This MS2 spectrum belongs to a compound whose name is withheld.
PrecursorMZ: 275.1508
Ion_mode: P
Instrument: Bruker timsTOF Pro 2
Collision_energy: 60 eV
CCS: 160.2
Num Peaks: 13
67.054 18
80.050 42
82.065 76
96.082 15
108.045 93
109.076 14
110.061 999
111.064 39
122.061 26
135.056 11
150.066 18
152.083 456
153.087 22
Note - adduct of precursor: [M+H]+
What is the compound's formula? C14H18N4O2
Propose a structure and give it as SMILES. Nc1nc(O)cc(C2CCN(C(=O)C3CC=CC3)C2)n1
